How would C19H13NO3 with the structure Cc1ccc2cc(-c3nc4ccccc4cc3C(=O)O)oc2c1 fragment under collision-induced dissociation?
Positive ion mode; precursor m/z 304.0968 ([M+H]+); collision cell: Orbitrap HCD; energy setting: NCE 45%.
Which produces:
119.0489 23 (C8H7O+)
230.0964 439 (C17H12N+)
258.0913 999 (C18H12NO+)
261.0783 29 (C17H11NO2+)
276.1018 38 (C18H14NO2+)
286.0863 395 (C19H12NO2+)
304.0969 174 (C19H14NO3+)
